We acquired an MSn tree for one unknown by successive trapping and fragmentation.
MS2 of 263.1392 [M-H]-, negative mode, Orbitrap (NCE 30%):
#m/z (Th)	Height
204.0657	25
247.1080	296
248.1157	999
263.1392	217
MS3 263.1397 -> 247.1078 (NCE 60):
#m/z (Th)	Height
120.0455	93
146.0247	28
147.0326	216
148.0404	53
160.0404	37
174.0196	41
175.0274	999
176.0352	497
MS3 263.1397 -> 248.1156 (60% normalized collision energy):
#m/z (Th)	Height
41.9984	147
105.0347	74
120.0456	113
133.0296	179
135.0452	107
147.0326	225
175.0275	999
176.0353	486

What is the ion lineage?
C14H19N2O3- -(CH4)-> C13H15N2O3-
C14H19N2O3- -(CH3)-> C13H16N2O3-
What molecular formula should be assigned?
C14H20N2O3
State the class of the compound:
Phenylpropanoids and polyketides > Cinnamic acids and derivatives
Annotated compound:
Feruloylputrescine
Which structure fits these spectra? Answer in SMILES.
COc1cc(C=CC(=O)NCCCCN)ccc1O
